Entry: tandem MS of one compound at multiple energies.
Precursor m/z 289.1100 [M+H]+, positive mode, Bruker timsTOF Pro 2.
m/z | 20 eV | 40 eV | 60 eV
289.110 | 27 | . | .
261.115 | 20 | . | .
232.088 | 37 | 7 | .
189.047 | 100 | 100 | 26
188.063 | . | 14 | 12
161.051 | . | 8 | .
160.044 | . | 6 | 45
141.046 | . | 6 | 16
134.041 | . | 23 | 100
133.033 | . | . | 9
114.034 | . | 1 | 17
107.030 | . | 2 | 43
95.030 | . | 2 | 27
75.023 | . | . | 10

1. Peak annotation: 261.115 C13H14FN4O+, 232.088 C12H11FN3O+, 189.047 C10H6FN2O+, 188.063 C10H7FN3+, 160.044 C9H5FN2+, 95.030 C6H4F+, 75.023 C6H3+
2. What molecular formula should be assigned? C14H13FN4O2
3. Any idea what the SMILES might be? O=C1CN(C(=O)c2ccn(-c3ccc(F)cc3)n2)CCN1
